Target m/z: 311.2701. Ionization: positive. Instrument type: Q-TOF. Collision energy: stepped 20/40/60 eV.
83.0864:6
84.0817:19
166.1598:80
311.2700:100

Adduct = [M+H]+
Neutral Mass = 310.2620
Candidate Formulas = C18H34N2O2 (+2.6 ppm), C11H31FN8O (+7.5 ppm), C13H32F2N6 (-9.1 ppm)
Formula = C18H34N2O2
Groups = alcohol; secondary amine; tertiary amine; piperidine
Smiles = C1CC(NCC2(O)CC(OCC)C2)CCN1C1CCCCC1
